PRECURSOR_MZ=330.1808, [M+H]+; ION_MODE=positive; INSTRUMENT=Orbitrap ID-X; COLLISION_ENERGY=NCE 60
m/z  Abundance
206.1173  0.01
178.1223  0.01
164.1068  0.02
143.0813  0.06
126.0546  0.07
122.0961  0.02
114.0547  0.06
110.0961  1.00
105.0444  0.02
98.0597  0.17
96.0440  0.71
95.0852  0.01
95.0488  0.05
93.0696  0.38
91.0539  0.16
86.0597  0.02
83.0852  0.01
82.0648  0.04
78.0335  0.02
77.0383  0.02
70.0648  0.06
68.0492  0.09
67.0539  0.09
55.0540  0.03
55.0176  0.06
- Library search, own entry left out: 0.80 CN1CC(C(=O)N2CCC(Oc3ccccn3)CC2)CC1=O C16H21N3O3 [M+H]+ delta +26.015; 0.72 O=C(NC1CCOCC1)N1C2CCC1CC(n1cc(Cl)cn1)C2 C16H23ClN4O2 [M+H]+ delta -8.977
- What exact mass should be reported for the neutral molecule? 329.1739
- Give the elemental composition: C18H23N3O3
- Structure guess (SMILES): C1(=O)CCC(C(=O)N2C3CCC2CC(Oc2ccccn2)C3)CN1
